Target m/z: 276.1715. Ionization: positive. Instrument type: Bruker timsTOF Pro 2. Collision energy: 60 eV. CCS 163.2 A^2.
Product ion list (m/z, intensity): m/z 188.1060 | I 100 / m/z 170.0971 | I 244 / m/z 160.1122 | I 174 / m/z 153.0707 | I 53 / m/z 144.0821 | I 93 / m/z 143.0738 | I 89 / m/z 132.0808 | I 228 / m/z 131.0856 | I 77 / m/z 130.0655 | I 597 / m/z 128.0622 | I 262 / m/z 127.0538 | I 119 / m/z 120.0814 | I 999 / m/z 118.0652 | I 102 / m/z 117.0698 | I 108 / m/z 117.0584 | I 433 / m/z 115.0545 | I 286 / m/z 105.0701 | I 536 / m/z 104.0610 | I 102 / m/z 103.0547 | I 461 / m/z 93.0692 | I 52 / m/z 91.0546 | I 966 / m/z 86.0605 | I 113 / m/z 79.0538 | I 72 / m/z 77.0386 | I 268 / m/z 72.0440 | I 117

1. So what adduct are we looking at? [M+H]+
2. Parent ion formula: C15H22N3O2+
3. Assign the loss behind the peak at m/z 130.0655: C6H14N2O2
4. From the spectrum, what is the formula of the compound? C15H21N3O2
5. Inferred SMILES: CN(C)C(=O)NC(CN1CCCC1=O)c1ccccc1
